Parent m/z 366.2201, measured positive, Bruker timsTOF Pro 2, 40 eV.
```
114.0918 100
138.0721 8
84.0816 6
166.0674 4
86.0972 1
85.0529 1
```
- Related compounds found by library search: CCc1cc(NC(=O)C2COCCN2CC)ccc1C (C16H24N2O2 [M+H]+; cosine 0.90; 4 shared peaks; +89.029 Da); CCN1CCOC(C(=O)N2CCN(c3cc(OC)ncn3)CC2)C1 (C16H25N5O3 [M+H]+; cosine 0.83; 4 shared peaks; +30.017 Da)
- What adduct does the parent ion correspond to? [M+H]+
- Elemental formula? C19H28FN3O3
- Structural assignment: CCN1CCOCC1C(=O)NCC(c1cccc(F)c1)N1CCOCC1
